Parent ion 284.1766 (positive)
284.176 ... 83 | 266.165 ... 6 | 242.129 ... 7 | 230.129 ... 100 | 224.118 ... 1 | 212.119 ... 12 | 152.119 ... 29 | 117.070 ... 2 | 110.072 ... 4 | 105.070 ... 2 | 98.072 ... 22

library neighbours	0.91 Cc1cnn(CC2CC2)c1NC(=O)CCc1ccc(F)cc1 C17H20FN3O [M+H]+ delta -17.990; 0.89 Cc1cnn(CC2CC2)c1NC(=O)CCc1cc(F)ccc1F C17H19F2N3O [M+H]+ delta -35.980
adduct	[M+H]+
candidate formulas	C17H21N3O (+3.0 ppm), C11H23F2N3O3 (-5.0 ppm), C13H27ClFNO2 (-7.5 ppm); 14 CHNOPSFCl formulas within 10 ppm
formula	C17H21N3O
rdbe	9
groups	amide, benzene ring, pyrazole
smiles	Cc1cnn(CC2CC2)c1NC(=O)CCc1ccccc1
instrument	Bruker timsTOF Pro 2
collision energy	20 eV
ccs	167.4
